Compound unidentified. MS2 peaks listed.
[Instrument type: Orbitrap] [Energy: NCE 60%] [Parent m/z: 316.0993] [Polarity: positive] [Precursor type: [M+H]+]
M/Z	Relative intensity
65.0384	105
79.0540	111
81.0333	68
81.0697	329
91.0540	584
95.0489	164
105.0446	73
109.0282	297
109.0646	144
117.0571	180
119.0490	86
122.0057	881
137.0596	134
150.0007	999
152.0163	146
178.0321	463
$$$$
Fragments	178.0321 C9H8NOS+, 152.0163 C7H6NOS+, 150.0007 C7H4NOS+, 122.0057 C6H4NS+, 109.0282 C6H5O2+, 95.0489 C6H7O+, 91.0540 C7H7+, 81.0697 C6H9+
Formula	C17H17NO3S
Groups	thioether, benzene ring
Smiles	CCOc1ccc(OCCSc2nc3ccccc3o2)cc1
